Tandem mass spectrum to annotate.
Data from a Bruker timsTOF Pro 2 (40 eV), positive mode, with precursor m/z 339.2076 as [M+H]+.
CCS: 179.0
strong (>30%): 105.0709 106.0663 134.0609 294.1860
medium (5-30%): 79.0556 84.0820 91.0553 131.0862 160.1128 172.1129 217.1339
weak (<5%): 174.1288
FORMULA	C21H26N2O2
SMILES	NC(=O)C(c1ccccc1)N1CCC(OCCc2ccccc2)CC1
